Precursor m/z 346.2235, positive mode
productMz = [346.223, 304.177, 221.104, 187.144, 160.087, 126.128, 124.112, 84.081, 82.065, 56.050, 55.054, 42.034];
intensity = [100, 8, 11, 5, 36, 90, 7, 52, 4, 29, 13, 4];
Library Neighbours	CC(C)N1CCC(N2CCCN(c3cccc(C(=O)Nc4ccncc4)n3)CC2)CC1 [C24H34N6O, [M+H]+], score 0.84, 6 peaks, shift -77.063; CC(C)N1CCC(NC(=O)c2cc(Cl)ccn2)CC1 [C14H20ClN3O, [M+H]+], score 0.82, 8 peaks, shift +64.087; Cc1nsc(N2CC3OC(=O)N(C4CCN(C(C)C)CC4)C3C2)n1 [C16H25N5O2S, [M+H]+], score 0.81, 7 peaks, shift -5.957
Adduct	[M+H]+
Formula	C18H27N5O2
Precursor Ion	C18H28N5O2+
Fragments	160.087 C9H10N3+; 126.128 C8H16N+; 84.081 C5H10N+; 56.050 C3H6N+; 55.054 C4H7+
Smiles	Cc1cc(N2CC3OC(=O)N(C4CCN(C(C)C)CC4)C3C2)ncn1
Instrument	Orbitrap ID-X
Collision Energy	merged NCE 20/45/60
